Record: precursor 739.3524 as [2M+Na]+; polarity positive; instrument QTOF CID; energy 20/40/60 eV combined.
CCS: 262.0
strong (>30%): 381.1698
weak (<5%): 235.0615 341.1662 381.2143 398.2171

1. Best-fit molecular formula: C19H23FN4O2
2. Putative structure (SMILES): CCCC(NC(=O)NCc1ccc(F)cc1)C(=O)NCc1cccnc1
